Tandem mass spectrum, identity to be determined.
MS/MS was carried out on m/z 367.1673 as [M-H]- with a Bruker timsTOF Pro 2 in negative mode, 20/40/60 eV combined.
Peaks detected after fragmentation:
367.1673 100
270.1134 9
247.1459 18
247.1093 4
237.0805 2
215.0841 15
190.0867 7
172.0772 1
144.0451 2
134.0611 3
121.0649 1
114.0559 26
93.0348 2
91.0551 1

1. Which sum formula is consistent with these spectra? C21H24N2O4
2. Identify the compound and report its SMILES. COc1cc(C)ccc1CNC(=O)C1CCCN1C(=O)c1ccccc1O
3. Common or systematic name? 1-(2-hydroxybenzoyl)-N-[(2-methoxy-4-methylphenyl)methyl]pyrrolidine-2-carboxamide
